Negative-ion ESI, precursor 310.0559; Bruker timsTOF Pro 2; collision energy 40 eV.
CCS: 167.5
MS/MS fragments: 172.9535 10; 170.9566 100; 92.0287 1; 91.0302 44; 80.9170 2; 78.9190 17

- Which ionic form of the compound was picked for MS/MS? [M-H]-
- Mass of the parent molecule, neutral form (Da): 311.0633
- Precursor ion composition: C13H17BrN3O-
- List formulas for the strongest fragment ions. 170.9566 C5H4BrN2-; 91.0302 C5H3N2-; 78.9190 Br-
- Which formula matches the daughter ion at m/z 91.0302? C5H3N2-
- Precursor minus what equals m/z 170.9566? C8H13NO
- Class-specific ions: 78.9190 = bromide
- What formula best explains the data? C13H18BrN3O
- Rings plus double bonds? 6
- Functional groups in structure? urea, pyridine, aryl bromide
- Annotation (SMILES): CC1(C)CCCC1NC(=O)Nc1ccncc1Br
